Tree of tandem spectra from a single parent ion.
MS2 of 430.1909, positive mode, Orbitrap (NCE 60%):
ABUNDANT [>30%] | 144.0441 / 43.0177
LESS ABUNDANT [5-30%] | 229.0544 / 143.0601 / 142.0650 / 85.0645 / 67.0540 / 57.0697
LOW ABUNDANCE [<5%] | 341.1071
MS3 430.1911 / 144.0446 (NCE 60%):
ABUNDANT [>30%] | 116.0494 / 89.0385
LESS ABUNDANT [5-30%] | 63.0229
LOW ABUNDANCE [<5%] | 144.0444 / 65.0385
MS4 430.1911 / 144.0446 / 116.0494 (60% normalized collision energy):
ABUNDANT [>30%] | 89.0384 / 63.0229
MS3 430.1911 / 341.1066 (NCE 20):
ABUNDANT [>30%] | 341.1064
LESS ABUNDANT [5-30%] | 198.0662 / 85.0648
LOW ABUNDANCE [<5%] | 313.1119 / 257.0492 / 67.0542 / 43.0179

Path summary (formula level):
C21H28N5O3S+, minus C4H11NO gives C17H17N4O2S+
1. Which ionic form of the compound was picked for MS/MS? [M+H]+
2. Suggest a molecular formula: C21H27N5O3S
3. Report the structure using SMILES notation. COCCCNC(=O)CSc1nnc(-c2c[nH]c3ccccc23)n1CC1CCCO1
